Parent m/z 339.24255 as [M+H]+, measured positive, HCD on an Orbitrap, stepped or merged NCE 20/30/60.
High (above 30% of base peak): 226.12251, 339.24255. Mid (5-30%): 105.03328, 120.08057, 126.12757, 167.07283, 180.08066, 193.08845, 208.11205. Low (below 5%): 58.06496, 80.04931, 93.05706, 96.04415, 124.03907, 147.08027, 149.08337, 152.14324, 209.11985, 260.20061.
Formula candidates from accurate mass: C14H34N4O3S (+0.3 ppm), C22H30N2O (-1.6 ppm), C14H32ClFN6 (-2.4 ppm); 8 CHNOPSFCl formulas within 5 ppm. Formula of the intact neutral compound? C22H30N2O. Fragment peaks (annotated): 226.12251 C15H16NO+, 193.08845 C14H11N+, 167.07283 C12H9N+, 126.12757 C8H16N+, 105.03328 C7H5O+. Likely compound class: Benzene and substituted derivatives / Phenylbutylamines. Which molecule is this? Pirmenol. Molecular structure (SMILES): CC1CCCC(C)N1CCCC(O)(c1ccccc1)c1ccccn1.
